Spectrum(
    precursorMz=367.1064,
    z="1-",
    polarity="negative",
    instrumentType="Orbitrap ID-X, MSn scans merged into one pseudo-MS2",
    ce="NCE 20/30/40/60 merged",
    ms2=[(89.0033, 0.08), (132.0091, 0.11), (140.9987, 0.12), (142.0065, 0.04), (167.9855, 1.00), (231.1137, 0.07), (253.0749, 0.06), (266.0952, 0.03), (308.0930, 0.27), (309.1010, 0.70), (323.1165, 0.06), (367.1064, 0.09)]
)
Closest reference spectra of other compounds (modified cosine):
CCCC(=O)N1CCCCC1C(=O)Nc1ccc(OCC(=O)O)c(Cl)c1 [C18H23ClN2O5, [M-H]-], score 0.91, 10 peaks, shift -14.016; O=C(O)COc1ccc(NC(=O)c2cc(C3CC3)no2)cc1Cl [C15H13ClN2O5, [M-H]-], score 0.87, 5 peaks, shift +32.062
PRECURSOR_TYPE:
[M-H]-
Which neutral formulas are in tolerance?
C21H15F3N2O (+0.1 ppm), C17H21ClN2O5 (-0.6 ppm), C16H27ClFO2PS (-1.4 ppm), C9H19F3N4O8 (-4.9 ppm); 63 CHNOPSFCl formulas within 5 ppm
What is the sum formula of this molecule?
C17H21ClN2O5
SMILES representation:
C1CCN(C(=O)CC)C(C(=O)Nc2ccc(OCC(=O)O)c(Cl)c2)C1
What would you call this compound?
2-[2-chloro-4-(1-propanoylpiperidine-2-amido)phenoxy]acetic acid
